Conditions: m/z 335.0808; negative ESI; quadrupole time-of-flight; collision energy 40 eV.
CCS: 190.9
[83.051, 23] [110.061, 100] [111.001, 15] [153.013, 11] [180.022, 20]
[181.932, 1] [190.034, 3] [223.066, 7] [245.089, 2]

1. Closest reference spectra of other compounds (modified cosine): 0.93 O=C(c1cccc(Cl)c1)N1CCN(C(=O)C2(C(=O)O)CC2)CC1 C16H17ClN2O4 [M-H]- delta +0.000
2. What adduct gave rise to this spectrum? [M-H]-
3. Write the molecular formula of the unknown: C16H17ClN2O4
4. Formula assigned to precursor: C16H16ClN2O4-
5. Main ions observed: 180.022 C9H7ClNO-, 153.013 C8H6ClO-, 111.001 C6H4Cl-, 110.061 C6H8NO-, 83.051 C5H7O-
6. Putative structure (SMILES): O=C(c1ccc(Cl)cc1)N1CCN(C(=O)C2(C(=O)O)CC2)CC1
7. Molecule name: 1-[4-(4-chlorobenzoyl)piperazine-1-carbonyl]cyclopropane-1-carboxylic acid
